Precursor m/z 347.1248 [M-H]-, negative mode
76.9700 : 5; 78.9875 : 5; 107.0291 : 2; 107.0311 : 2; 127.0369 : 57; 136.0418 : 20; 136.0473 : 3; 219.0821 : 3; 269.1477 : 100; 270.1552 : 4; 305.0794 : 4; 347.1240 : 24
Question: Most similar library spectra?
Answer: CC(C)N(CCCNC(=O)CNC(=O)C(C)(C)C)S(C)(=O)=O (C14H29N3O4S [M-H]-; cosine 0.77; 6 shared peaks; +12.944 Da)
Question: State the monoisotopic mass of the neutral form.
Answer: 348.1319
Question: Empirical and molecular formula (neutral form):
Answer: C15H22F2N2O3S
Question: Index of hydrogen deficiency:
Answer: 5
Question: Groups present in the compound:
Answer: amide, sulfonamide, benzene ring, aryl fluoride
Question: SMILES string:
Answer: C(CCN(C(C)C)S(C)(=O)=O)NC(=O)c1cc(C)c(F)cc1F
Question: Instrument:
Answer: Bruker timsTOF Pro 2
Question: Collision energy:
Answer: 20 eV
Question: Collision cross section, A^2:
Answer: 180.1
